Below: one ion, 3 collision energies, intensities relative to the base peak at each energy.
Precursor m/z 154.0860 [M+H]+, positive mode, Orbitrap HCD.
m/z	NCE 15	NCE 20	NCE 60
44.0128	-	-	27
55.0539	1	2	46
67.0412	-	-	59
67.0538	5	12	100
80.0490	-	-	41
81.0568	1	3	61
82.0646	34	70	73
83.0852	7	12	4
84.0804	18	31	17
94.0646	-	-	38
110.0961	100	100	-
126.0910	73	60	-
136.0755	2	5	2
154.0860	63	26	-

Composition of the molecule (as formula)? C8H11NO2. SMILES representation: CCc1c(C(=O)O)ccn1C.
